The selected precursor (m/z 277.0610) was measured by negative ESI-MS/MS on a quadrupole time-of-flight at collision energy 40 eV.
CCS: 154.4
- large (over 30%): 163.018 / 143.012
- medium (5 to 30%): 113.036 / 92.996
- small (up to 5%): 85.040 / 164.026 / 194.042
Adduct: [M-H]-. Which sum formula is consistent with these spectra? C11H10F4N2O2. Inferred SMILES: C(C)(NC(=O)c1cc(F)cc(C(F)(F)F)c1)C(N)=O.
